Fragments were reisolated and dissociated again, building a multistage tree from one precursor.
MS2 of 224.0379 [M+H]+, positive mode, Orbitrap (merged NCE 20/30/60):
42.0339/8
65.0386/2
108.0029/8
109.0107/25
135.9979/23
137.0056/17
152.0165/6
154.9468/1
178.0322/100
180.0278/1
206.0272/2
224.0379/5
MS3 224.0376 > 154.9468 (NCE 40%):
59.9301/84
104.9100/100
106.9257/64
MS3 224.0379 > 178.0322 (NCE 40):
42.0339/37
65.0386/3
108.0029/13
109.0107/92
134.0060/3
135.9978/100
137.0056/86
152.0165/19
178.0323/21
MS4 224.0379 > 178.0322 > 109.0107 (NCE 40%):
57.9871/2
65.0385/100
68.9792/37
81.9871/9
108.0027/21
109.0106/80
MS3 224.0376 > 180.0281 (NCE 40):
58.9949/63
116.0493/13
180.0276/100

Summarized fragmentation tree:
C10H10NO3S+ -(CH2O2)-> C9H8NOS+
Molecular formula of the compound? C10H9NO3S
Propose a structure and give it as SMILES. CC(C(=O)O)n1sc2ccccc2c1=O
